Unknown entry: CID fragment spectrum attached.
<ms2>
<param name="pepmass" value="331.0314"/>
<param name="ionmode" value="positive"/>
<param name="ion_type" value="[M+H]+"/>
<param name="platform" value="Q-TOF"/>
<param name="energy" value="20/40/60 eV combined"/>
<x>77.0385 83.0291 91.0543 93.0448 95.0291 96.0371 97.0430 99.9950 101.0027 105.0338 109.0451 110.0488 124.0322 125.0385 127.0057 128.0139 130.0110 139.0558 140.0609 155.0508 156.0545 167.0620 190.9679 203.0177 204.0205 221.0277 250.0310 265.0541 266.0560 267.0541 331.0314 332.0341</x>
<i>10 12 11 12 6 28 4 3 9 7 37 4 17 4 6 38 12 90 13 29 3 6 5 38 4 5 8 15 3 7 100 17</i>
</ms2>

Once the [M+H]+ adduct is accounted for, M = 331.0314 - 1.0073 = 330.0241 Da.
Of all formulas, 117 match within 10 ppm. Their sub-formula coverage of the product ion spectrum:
C13H12ClFN2O3S 0.0 ppm, 96%
C12H12FN2O4PS +0.5 ppm, 96%
C11H8F2N4O4S +2.1 ppm, 96%
Coverage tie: C13H12ClFN2O3S and C11H8F2N4O4S. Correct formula C13H12ClFN2O3S, mass error 0.0 ppm, RDBE 8.
The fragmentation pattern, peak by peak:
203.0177 C8H8FO3S+, loss of C5H5ClN2
139.0558 C8H8FO+, loss of C5H5ClN2O2S
109.0451 C7H6F+, loss of C6H7ClN2O3S; fluorobenzyl
96.0371 C6H5F+, loss of C7H8ClN2O3S
93.0448 C5H5N2+, loss of C8H8ClFO3S
91.0543 C7H7+, loss of C6H6ClFN2O3S
77.0385 C6H5+, loss of C7H8ClFN2O3S; phenyl
Formula C13H12ClFN2O3S - structure c1cc(OC)c(F)c(C)c1S(=O)(=O)Nc1ncccc1Cl.
